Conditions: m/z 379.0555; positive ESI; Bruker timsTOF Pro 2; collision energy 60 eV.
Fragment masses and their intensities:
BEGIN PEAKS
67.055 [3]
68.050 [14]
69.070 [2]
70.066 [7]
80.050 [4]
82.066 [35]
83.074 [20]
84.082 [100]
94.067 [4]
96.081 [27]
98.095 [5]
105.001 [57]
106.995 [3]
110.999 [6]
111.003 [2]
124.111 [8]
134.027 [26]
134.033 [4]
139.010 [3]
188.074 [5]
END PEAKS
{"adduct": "[M+H]+", "formula": "C14H19ClN2O4S2", "smiles": "O=S(=O)(NC1CCCN(S(=O)(=O)C2CC2)C1)c1ccccc1Cl"}
